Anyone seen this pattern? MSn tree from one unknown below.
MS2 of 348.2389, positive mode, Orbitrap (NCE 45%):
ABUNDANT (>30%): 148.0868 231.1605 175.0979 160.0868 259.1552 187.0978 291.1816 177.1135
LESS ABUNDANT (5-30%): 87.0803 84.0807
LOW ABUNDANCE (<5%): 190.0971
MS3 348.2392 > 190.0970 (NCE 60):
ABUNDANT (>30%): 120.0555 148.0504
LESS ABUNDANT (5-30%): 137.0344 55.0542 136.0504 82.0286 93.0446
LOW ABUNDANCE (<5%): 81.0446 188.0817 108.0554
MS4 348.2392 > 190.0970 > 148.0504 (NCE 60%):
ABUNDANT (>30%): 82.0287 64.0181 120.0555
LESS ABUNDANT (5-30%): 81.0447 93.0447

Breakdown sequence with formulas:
C18H30N5O2+ -(C8H18N2O)-> C10H12N3O+ -(C3H6)-> C7H6N3O+
Adduct: [M+H]+
Based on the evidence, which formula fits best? C18H29N5O2
Propose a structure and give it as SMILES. CCC(C)(OC)C(=O)N1CCc2nc(N3CCN(C)CC3)ncc2C1
